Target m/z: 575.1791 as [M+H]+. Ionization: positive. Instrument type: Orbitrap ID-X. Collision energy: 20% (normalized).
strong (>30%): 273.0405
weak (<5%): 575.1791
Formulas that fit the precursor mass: C20H32Cl2F3N8O2P (+0.6 ppm), C19H39Cl2F2N4O5PS (-1.0 ppm), C27H26ClF3N6O3 (+2.0 ppm), C26H30N4O9S (-2.7 ppm), C32H29Cl2FN4O (+2.7 ppm); 369 CHNOPSFCl formulas within 5 ppm. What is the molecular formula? C27H26ClF3N6O3. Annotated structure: C(c1ccc(-c2cc(OC(c3ccc(Cl)cc3-n3ccc(C)n3)C(F)(F)F)nc(N)n2)cc1)C(N)C(=O)OCC. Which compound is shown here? Telotristat ethyl.
